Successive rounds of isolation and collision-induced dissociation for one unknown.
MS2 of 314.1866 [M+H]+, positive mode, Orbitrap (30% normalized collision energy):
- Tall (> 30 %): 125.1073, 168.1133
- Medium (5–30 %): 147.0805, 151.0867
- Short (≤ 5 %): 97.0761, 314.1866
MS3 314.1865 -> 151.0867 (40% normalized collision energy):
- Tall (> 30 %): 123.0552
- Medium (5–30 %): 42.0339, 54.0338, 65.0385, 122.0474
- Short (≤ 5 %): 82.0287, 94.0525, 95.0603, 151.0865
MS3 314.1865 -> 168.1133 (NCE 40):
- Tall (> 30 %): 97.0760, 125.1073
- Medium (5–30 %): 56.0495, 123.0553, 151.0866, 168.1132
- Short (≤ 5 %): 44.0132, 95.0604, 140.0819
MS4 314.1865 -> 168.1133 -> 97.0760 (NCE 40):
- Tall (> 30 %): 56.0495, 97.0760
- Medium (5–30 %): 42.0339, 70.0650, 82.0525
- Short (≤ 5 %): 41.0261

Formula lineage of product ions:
C18H24N3O2+ -(C10H13NO)-> C8H11N2O+
C18H24N3O2+ -(C10H10O)-> C8H14N3O+ -(C3H5NO)-> C5H9N2+
1. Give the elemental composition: C18H23N3O2
2. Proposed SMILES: CCn1nc(C)c(C(=O)NC2COc3c2ccc(C)c3C)c1C
